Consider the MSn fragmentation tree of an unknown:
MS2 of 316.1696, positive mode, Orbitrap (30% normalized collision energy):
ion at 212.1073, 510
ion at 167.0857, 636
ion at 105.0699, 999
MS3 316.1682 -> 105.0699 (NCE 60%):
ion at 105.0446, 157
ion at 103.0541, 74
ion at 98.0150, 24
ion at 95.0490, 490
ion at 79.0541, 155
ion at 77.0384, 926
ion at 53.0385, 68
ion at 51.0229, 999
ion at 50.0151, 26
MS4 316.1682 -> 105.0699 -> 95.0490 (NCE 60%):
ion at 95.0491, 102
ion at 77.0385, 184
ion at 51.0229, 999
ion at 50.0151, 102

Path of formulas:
C22H22NO+ -(C14H13NO)-> C8H9+
{"adduct": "[M+H]+", "formula": "C22H21NO", "smiles": "CC(NC(=O)Cc1ccc(-c2ccccc2)cc1)c1ccccc1"}
